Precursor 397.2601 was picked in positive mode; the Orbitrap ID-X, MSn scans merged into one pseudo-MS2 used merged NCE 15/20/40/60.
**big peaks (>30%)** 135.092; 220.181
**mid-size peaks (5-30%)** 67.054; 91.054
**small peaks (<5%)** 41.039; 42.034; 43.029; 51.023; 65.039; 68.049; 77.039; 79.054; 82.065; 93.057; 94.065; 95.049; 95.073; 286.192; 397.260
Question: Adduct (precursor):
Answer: [M+H]+
Question: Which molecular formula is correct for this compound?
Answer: C23H32N4O2
Question: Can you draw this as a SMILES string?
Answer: C1CC1c1cc(CN(C(=O)NCCc2ccc(OC)cc2)C2CCCC2)nn1C
